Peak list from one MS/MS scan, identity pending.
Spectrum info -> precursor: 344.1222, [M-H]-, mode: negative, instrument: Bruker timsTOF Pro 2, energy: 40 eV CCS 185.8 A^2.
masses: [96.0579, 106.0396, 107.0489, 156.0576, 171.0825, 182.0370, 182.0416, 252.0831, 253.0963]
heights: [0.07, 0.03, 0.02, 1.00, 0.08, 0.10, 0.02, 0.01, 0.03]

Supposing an [M-H]- ion, M works out to 344.1222 + 1.0073 = 345.1295 Da.
Taking C18H17F2N3O2 from the 66 candidates at 10 ppm (+1.7 ppm error, RDBE 11).
So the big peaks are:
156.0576 C6H7FN3O-, loss of C12H9FO
106.0396 C5H4N3-, loss of C13H12F2O2
The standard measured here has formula C18H17F2N3O2 and structure COc1ccc2cccc(CC(=O)NCc3nccn3C(F)F)c2c1.
